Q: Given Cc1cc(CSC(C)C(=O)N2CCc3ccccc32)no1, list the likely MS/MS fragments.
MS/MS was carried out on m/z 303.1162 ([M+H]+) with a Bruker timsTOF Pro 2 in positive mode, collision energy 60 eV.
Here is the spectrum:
(68.0497 18) = C4H6N+
(77.0384 16) = C6H5+
(80.0495 100) = C5H6N+
(82.0290 13) = C4H4NO+
(85.0108 24) = C4H5S+
(91.0543 21) = C7H7+
(96.0443 69) = C5H6NO+
(97.0108 14)
(97.0519 38) = C5H7NO+
(98.0594 19) = C5H8NO+
(103.0542 19) = C8H7+
(110.0604 28)
(113.0296 14) = C5H7NS+
(114.0366 20) = C5H8NS+
(117.0575 24) = C8H7N+
(118.0652 56) = C8H8N+
(120.0809 55) = C8H10N+
(130.0657 29) = C9H8N+
(131.0730 30) = C9H9N+
(146.0969 43) = C10H12N+
